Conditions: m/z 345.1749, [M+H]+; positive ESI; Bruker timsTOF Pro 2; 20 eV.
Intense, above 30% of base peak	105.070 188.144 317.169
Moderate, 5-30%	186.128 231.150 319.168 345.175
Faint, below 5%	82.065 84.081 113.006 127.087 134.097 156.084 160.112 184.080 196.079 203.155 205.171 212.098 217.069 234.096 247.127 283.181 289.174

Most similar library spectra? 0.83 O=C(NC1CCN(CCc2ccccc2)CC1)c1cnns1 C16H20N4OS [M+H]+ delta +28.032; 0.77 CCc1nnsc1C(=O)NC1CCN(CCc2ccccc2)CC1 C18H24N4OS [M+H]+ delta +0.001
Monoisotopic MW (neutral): 344.1671
Formula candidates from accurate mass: C18H24N4OS (+1.6 ppm), C12H29ClN4O3S (+7.9 ppm), C15H25ClF4N2 (+9.8 ppm); 50 CHNOPSFCl formulas within 10 ppm
Chemical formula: C18H24N4OS
Which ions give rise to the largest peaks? 231.150 C14H19N2O+; 205.171 C13H21N2+; 188.144 C13H18N+; 186.128 C13H16N+; 105.070 C8H9+; 84.081 C5H10N+
How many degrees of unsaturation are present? 9
Notes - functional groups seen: amide; tertiary amine; benzene ring; piperidine
Enter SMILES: CCc1nnsc1C(=O)NC1CCN(Cc2cccc(C)c2)CC1
